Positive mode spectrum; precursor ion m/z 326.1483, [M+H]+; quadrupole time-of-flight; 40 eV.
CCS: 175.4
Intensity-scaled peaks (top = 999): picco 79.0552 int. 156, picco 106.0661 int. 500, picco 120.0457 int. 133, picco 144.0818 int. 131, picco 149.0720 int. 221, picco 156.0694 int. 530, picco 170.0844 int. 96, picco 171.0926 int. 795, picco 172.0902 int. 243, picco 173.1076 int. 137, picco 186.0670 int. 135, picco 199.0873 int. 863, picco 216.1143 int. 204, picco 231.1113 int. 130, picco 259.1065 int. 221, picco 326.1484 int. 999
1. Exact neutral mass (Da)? 325.1402
2. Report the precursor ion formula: C16H19F3N3O+
3. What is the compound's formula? C16H18F3N3O
4. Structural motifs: amide; pyridine; imidazole; trifluoromethyl
5. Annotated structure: Cc1c(C(=O)NC(C)(C)C(F)(F)F)ccc2cnc(C3CC3)n12
